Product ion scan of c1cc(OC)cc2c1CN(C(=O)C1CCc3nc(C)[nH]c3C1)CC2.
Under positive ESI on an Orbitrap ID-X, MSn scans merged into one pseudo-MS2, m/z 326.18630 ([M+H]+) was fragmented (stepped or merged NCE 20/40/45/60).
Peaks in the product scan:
major (>30%): 94.06511 [C6H8N+],135.09169 [C8H11N2+],326.18667 [C19H24N3O2+] | moderate (5-30%): 65.03850 [C5H5+],67.05415 [C5H7+],133.07605 [C8H9N2+],163.08669 [C9H11N2O+],164.10717 [C10H14NO+] | minor (<5%): 77.03850 [C6H5+],92.04940 [C6H6N+],95.04909 [C6H7O+],109.07609 [C6H9N2+],118.06513 [C8H8N+],162.09155 [C10H12NO+]
